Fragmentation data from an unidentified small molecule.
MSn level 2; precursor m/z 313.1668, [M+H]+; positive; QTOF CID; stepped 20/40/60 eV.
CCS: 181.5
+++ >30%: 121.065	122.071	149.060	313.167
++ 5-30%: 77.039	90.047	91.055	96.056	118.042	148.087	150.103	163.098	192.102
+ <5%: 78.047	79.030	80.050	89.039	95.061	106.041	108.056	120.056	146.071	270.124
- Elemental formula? C17H20N4O2
- Compound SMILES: COC(=O)c1ccc(CN2CCN(c3ncccn3)CC2)cc1
- Known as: methyl 4-{[4-(pyrimidin-2-yl)piperazin-1-yl]methyl}benzoate
